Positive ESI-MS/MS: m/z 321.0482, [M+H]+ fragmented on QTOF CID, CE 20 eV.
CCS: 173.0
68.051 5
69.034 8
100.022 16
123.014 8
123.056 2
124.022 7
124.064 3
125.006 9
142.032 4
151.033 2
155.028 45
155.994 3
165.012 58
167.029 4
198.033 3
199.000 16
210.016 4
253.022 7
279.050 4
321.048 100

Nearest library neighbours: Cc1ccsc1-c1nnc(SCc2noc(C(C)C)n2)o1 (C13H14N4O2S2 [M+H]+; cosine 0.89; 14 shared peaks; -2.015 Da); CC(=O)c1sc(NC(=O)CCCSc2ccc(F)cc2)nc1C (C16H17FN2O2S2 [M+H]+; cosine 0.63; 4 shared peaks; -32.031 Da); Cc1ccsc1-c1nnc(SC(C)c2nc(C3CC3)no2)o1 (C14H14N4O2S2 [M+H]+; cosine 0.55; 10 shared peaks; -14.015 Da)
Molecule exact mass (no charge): 320.0402
What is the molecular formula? C13H12N4O2S2
Label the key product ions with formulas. 253.022 C9H9N4OS2+; 199.000 C7H7N2OS2+; 167.029 C7H7N2OS+; 165.012 C7H5N2OS+; 155.028 C6H7N2OS+; 124.064 C6H8N2O+
What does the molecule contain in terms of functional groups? thioether, thiophene
Can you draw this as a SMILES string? Cc1ccsc1-c1nnc(SCc2noc(C3CC3)n2)o1
